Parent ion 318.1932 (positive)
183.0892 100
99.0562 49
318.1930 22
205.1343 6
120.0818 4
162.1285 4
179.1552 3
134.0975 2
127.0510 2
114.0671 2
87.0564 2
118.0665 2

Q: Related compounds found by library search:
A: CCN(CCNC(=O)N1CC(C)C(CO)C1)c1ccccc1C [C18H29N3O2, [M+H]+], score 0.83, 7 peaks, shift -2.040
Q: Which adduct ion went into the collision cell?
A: [M+H]+
Q: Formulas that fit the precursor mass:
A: C13H24FN5O3 (-1.2 ppm), C16H23N5O2 (+2.4 ppm), C10H25F2N5O4 (-4.8 ppm), C11H24ClN9 (+5.1 ppm); 15 CHNOPSFCl formulas within 10 ppm
Q: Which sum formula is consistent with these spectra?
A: C16H23N5O2
Q: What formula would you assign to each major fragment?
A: 205.1343 C12H17N2O+; 183.0892 C7H11N4O2+; 99.0562 C4H7N2O+
Q: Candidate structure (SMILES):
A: CCN(CCNC(=O)NCc1nc(C)no1)c1ccccc1C
Q: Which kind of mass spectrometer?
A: Bruker timsTOF Pro 2
Q: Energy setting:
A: stepped 20/40/60 eV
Q: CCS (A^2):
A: 176.3
